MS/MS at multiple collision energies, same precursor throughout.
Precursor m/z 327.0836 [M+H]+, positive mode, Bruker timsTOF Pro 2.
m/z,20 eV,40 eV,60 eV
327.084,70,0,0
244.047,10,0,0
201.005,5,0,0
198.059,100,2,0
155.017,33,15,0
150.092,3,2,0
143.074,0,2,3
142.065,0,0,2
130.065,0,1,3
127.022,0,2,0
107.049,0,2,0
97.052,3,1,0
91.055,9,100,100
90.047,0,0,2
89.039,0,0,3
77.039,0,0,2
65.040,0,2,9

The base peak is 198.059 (C9H12NO2S+) when the collision energy is low and 91.055 (C7H7+) when it is high.
Annotate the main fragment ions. 198.059 C9H12NO2S+; 155.017 C7H7O2S+; 91.055 C7H7+
Provide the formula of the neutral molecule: C14H18N2O3S2
Predicted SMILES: Cc1cc(CSCc2cccc(S(=O)(=O)N(C)C)c2)no1
